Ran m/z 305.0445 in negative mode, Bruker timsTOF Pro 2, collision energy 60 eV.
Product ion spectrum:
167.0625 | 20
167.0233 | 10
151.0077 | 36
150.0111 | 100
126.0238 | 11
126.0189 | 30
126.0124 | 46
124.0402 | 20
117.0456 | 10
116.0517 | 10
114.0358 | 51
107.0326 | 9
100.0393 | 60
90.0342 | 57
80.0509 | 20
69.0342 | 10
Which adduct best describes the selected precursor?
[M-H]-
Which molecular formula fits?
C13H11ClN4O3
Identified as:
1-[1-(2-chlorophenyl)-1H-1,2,3-triazole-4-amido]cyclopropane-1-carboxylic acid
Output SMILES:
OC(=O)C1(NC(=O)c2cn(-c3ccccc3Cl)nn2)CC1
